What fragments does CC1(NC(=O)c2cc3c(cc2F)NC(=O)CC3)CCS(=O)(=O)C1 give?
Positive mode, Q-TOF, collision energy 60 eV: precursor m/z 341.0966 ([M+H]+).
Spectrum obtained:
mz = [192.046,136.056,164.051,150.035,109.045,122.040,135.048,116.049,95.029,89.039,107.029,123.026,102.034,83.029];
intensity = [1.00,0.88,0.62,0.44,0.23,0.21,0.20,0.08,0.06,0.05,0.03,0.03,0.03,0.02];
ion = ["C10H7FNO2+","C8H7FN+","C9H7FNO+","C8H5FNO+","C7H6F+","C7H5FN+","C5H11O2S+","C8H6N+","C6H4F+","C7H5+","C7H4F+","","C7H4N+",""]
Collision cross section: 177.5
